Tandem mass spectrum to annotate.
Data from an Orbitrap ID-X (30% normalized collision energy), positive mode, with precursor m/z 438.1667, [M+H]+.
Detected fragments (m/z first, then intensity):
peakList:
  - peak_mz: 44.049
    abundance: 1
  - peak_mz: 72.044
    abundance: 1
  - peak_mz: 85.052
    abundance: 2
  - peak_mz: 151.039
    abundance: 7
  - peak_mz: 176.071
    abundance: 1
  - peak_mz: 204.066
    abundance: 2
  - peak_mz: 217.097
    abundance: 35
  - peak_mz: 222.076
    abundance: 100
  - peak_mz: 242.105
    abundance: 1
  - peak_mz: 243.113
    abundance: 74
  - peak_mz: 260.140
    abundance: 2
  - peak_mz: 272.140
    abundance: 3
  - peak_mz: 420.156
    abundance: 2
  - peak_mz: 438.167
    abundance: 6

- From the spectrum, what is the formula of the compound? C23H23N3O6
- Which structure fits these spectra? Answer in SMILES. CCOc1ccc(-c2ccc(=O)n(CCNC(=O)COc3ccc4c(c3)OCO4)n2)cc1
